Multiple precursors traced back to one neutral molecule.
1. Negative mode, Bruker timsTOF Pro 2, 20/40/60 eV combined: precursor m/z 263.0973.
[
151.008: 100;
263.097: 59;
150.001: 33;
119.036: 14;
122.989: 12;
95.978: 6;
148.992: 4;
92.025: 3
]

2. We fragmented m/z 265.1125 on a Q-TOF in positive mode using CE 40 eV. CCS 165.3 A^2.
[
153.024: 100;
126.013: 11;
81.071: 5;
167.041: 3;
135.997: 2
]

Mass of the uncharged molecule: 264.1046 from 263.0973 as [M-H]-; 264.1052 from 265.1125 as [M+H]+.
Q: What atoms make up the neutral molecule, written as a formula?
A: C12H16N4OS
Q: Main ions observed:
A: from the [M-H]- precursor, 151.008 C5H3N4S-; 148.992 C5HN4S-; 119.036 C5H3N4-
Q: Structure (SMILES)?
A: COC1CCCC(Sc2nc3ncncc3[nH]2)C1
Q: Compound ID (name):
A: 8-[(3-methoxycyclohexyl)sulfanyl]-7H-purine
